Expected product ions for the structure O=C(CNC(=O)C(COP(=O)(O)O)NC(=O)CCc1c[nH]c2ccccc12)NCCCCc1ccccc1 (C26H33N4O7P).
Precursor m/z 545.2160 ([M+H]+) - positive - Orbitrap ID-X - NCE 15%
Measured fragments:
Abundant (> 30 %): 207.1492 [C12H19N2O+] 318.1811 [C17H24N3O3+] 447.2394 [C26H31N4O3+]. Less abundant (5–30 %): 130.0647 [C9H8N+] 150.1272 [C10H16N+] 241.0975 [C14H13N2O2+] 298.1181 [C16H16N3O3+].
